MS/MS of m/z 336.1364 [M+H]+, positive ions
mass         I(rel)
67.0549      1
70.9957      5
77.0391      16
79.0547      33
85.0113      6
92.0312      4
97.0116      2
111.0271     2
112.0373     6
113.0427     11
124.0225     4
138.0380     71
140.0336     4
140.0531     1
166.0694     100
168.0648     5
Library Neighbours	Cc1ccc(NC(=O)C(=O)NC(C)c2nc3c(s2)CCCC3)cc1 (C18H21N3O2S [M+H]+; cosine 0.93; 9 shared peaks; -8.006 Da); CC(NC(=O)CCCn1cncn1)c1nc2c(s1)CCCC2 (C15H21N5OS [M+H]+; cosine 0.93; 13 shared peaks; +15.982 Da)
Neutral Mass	335.1279
Formula	C14H20F3N3OS
Precursor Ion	C14H21F3N3OS+
Fragments	112.0373 C3H5F3N+; 92.0312 C3H4F2N+
Name	N-[1-(4,5,6,7-tetrahydro-1,3-benzothiazol-2-yl)ethyl]-3-[(2,2,2-trifluoroethyl)amino]propanamide
Smiles	CC(NC(=O)CCNCC(F)(F)F)c1nc2c(s1)CCCC2
Instrument	Bruker timsTOF Pro 2
Collision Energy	60 eV
Ccs	171.0
